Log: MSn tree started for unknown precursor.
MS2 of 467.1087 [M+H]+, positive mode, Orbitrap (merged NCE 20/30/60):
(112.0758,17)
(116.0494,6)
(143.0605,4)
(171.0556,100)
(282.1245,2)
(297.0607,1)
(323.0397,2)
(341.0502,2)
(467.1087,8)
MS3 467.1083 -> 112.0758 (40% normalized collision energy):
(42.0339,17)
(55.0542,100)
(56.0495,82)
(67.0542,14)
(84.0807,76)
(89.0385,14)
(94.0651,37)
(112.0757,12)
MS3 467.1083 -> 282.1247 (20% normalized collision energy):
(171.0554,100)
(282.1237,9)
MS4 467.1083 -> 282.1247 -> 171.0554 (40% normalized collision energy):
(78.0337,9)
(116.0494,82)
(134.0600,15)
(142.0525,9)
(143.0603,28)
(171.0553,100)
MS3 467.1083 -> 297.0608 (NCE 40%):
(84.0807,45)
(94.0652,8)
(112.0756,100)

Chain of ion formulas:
C23H24BrN4O2+ -(C17H14BrN3O)-> C6H10NO+
C23H24BrN4O2+ -(C7H8BrN)-> C16H16N3O2+ -(C6H9NO)-> C10H7N2O+
C23H24BrN4O2+ -(C10H6N2O)-> C13H18BrN2O+
formula: C23H23BrN4O2
smiles: Cc1cc(Br)ccc1NC(=O)C1CCN(C(=O)c2cccn2-c2cccnc2)CC1
name: N-(4-BROMO-2-METHYLPHENYL)-1-[1-(PYRIDIN-3-YL)-1H-PYRROLE-2-CARBONYL]PIPERIDINE-4-CARBOXAMIDE
